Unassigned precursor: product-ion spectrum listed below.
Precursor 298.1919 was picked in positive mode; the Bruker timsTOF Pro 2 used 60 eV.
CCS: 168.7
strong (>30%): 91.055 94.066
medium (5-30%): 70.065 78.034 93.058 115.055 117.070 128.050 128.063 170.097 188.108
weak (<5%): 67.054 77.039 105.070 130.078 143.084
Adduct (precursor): [M+H]+. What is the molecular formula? C18H23N3O. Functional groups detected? urea, benzene ring, pyrrolidine. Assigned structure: Cn1ccc(CNC(=O)N2CCCC2Cc2ccccc2)c1.
